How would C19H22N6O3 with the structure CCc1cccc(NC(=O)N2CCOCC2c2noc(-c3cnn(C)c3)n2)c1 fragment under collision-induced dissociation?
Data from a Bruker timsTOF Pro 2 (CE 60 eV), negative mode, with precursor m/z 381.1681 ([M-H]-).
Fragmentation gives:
[149.0470,100] (C6H5N4O-),
[81.0465,48] (C4H5N2-),
[106.0426,36] (C5H4N3-),
[91.0179,9],
[65.9979,7] (C3NO-),
[124.0548,6],
[90.0109,6],
[161.0714,4] (C9H9N2O-)
Collision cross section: 201.4
